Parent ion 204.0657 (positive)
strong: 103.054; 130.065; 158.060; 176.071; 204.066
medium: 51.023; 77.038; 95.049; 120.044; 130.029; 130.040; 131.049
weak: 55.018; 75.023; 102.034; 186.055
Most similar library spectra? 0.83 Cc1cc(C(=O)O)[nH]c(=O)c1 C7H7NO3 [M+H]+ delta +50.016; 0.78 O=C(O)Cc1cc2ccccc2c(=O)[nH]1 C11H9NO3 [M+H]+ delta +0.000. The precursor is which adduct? [M+H]+. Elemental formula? C11H9NO3. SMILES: Cc1c(C(=O)O)[nH]c(=O)c2ccccc12. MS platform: Orbitrap ID-X, MSn scans merged into one pseudo-MS2. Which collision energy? stepped or merged NCE 20/30/40/60.
